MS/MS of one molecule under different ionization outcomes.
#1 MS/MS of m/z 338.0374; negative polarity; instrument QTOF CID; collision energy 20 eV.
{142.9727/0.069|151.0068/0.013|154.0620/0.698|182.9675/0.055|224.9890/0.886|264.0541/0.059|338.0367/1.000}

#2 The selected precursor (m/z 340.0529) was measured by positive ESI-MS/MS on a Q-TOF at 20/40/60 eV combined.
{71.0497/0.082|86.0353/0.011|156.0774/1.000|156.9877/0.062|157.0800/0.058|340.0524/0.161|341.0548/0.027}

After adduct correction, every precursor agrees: 339.0447 from 338.0374 as [M-H]-; 339.0456 from 340.0529 as [M+H]+.
{"formula": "C14H14ClN3O3S", "fragments": "from the [M+H]+ precursor, 156.9877 C7H6ClS+, 156.0774 C6H10N3O2+, 71.0497 C4H7O+", "smiles": "O=C(CSc1ccccc1Cl)Nc1nnc(C2CCCO2)o1"}
